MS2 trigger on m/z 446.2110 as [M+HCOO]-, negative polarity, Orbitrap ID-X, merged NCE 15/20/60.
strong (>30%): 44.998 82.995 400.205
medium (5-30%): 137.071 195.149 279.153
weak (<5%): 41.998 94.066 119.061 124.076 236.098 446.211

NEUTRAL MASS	401.2137
PRECURSOR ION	C23H32N3O4S-
FORMULA	C22H31N3O2S
GROUPS	amide, piperidine, thiophene
SMILES	Cc1cc(C)c(C(=O)N2CCC(CC(=O)NC(c3cccs3)C(C)C)CC2)[nH]1
NAME	2-[1-(3,5-DIMETHYL-1H-PYRROLE-2-CARBONYL)PIPERIDIN-4-YL]-N-[2-METHYL-1-(THIOPHEN-2-YL)PROPYL]ACETAMIDE
